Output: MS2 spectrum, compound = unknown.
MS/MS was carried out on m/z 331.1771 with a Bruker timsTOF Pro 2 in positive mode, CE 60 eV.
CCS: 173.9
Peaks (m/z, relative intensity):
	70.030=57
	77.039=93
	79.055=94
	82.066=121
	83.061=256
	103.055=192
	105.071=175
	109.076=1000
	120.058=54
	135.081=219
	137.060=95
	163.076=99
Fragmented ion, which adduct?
[M+H]+
Chemical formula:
C17H22N4O3
Name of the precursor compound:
1-(7-methoxy-3,4-dihydro-2H-1-benzopyran-3-yl)-3-[1-(1-methyl-1H-pyrazol-4-yl)ethyl]urea
In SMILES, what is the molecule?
c1(OC)ccc2c(c1)OCC(NC(=O)NC(C)c1cnn(C)c1)C2
